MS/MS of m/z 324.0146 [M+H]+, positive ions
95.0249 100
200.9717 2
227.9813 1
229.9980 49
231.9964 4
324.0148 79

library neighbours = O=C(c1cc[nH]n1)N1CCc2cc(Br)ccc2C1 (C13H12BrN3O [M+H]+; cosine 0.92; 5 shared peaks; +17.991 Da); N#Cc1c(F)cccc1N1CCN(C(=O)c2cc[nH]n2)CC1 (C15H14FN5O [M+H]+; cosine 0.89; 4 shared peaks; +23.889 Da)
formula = C13H11BrFN3O
rdbe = 9
smiles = O=C(c1cc[nH]n1)N1CCc2c(Br)ccc(F)c2C1
instrument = Bruker timsTOF Pro 2
collision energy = 20/40/60 eV combined
ccs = 160.5
